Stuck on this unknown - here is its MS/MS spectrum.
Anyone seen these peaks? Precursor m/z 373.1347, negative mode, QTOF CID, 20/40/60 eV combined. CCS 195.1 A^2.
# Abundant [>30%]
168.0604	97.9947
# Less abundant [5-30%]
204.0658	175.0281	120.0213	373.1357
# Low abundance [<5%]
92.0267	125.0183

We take [M-H]-, so the intact neutral weighs 373.1347 + 1.0073 = 374.1420 Da.
Mass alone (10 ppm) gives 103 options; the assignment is C18H22N4O3S, error +1.9 ppm, RDBE 10.
Can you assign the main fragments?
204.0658 C11H10NO3-, loss of C7H11N3S
168.0604 C7H10N3S-, loss of C11H11NO3
97.9947 C3H2N2S-, loss of C15H19N2O3
Structure: CCOc1ccc(C(=O)NCC(=O)N2CCN(c3nccs3)CC2)cc1 (C18H22N4O3S).
